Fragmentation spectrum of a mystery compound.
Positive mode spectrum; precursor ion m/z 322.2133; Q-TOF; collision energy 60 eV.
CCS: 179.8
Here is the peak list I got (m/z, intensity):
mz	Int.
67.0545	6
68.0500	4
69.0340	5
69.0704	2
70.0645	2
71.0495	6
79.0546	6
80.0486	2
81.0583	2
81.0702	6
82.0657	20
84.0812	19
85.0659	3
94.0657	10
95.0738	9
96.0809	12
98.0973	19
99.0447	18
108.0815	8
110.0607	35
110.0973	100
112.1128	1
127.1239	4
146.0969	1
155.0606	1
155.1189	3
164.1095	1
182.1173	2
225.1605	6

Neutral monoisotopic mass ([M+H]+): 322.2133 - 1.0073 = 321.2060 Da
14 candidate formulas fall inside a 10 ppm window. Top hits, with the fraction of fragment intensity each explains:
C17H27N3O3 +2.4 ppm, 90%
C11H28N7O2P +5.6 ppm, 93%
C10H24FN9O2 +7.2 ppm, 93%
C12H25F2N7O -8.8 ppm, 87%
Rather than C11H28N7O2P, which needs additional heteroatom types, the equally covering C17H27N3O3 is selected (+2.4 ppm, RDBE 6).
MS2 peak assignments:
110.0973 C7H12N+, loss of C10H16N2O3
110.0607 C6H8NO+, loss of C11H20N2O2
98.0973 C6H12N+, loss of C11H16N2O3
84.0812 C5H10N+, loss of C12H18N2O3; tetrahydropyridinium (piperidine type)
82.0657 C5H8N+, loss of C12H20N2O3
Note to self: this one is Cc1nc(CN2CCC(CNC(=O)C3CCOC3)CC2)oc1C, C17H27N3O3.
